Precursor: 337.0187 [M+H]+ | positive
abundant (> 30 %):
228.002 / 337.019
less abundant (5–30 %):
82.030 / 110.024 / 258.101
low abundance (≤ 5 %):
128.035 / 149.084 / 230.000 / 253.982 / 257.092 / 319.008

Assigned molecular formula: C14H13BrN2O3. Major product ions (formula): 258.101 C14H14N2O3+; 228.002 C9H11BrNO+; 110.024 C5H4NO2+; 82.030 C4H4NO+. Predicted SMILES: CC1CN(C(=O)Cc2ccon2)c2cc(Br)ccc2O1. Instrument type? Bruker timsTOF Pro 2. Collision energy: 20 eV. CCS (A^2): 165.4.
